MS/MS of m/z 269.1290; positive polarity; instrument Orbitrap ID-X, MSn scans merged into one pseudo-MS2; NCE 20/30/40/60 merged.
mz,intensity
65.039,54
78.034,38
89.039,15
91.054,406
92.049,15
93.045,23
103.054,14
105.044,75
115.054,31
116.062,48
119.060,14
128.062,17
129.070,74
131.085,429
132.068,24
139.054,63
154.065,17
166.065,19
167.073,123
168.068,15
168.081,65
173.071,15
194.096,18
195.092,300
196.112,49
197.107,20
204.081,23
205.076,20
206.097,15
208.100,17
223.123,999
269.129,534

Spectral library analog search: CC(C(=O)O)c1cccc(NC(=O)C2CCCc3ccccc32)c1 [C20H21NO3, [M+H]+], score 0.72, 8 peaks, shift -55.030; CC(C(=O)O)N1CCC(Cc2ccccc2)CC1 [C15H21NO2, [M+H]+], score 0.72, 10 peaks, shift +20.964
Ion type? [M+H]+
What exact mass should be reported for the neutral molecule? 268.1212
Which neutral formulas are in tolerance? C9H16N8S (-0.5 ppm), C7H18FN6O2P (+1.6 ppm), C16H16N2O2 (+2.0 ppm); 11 CHNOPSFCl formulas within 5 ppm
What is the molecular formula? C16H16N2O2
Molecular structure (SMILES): O=C(O)c1cccc(N2CCC(c3ccccc3)C2)n1
